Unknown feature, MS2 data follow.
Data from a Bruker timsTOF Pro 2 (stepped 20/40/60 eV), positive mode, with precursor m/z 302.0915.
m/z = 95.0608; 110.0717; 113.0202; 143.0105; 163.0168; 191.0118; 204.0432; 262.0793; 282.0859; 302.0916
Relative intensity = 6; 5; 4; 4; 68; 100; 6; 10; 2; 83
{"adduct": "[M+H]+", "formula": "C13H11F4N3O", "smiles": "CN(C(=O)c1cc(C(F)(F)F)ccc1F)c1cnn(C)c1"}
